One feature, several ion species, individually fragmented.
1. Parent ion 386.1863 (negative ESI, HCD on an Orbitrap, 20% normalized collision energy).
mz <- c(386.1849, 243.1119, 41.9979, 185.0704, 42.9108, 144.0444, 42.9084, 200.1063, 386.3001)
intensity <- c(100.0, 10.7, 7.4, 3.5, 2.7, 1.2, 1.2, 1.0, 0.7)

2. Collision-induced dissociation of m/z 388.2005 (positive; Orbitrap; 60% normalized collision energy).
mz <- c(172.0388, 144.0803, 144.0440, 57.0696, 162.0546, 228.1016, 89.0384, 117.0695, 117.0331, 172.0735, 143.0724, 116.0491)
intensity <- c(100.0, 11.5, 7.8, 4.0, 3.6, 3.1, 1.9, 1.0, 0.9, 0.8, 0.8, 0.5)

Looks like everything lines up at 387.1936 from 386.1863 as [M-H]-, 387.1932 from 388.2005 as [M+H]+ neutral.
FORMULA: C24H25N3O2
FRAGMENTS: from the [M-H]- precursor, 243.1119 C14H15N2O2-, 185.0704 C11H9N2O-, 41.9979 CNO-
SMILES: CC(C)Cn1cc(C(=O)NCCc2c[nH]c3ccccc23)c2ccccc2c1=O
